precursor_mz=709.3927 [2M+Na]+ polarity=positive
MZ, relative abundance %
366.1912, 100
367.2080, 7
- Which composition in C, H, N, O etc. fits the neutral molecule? C18H25N5O2
- Identify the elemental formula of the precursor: C36H50N10NaO4+
- Annotated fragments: 366.1912 C18H25N5NaO2+
- MS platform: Bruker timsTOF Pro 2
- CE: 40 eV
- CCS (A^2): 275.9
